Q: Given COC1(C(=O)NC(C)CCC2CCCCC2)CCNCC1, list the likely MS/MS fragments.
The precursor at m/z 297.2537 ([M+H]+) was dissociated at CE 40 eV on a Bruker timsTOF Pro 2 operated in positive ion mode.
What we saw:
82.0662 11 C5H8N+
83.0503 9 C5H7O+
83.0868 9 C6H11+
85.0659 22 C5H9O+
98.0608 100 C5H8NO+
110.0608 60 C6H8NO+
114.0920 10 C6H12NO+
236.2019 38 C15H26NO+
